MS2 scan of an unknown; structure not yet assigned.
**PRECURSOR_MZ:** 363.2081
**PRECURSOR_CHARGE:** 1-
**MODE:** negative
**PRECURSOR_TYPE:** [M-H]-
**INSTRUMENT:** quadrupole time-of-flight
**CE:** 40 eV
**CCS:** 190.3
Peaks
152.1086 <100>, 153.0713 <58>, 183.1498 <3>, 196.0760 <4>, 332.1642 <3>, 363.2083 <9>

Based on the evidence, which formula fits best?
C23H28N2O2
Q: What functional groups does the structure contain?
amide; benzene ring
Resolved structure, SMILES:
CNC(=O)CC1(CNC(=O)c2ccccc2-c2ccccc2)CCCCC1
